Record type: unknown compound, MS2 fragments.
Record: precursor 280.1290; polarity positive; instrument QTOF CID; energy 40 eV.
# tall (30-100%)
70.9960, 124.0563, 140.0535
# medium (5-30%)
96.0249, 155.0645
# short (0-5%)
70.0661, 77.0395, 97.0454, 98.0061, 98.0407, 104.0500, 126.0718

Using [M+H]+, the arithmetic 280.1290 - 1.0073 gives 279.1217 Da for M.
A 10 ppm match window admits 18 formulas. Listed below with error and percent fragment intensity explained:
C11H19F2N3OS +0.1 ppm, 99%
C8H17F4N3O3 +4.0 ppm, 93%
C14H18FN3S +4.2 ppm, 100%
C12H20F2NO2P +6.3 ppm, 81%
C11H16F3N3O2 +8.1 ppm, 99%
Formula C14H18FN3S matches the most product ion signal (+4.2 ppm, 7 rings plus double bonds).
Assigned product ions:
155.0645 C7H11N2S+, loss of C7H8FN
140.0535 C7H10NS+, loss of C7H9FN2
124.0563 C7H7FN+, loss of C7H12N2S
98.0407 C5H5FN+, loss of C9H14N2S
96.0249 C5H3FN+, loss of C9H16N2S
Proposed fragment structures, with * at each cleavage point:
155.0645 *NCc1csc(C(C)C)n1
140.0535 *Cc1csc(C(C)C)n1
124.0563 *C(C)c1cncc(F)c1
98.0407 *c1cncc(F)c1
Answer: C14H18FN3S, N(Cc1csc(C(C)C)n1)C(C)c1cncc(F)c1
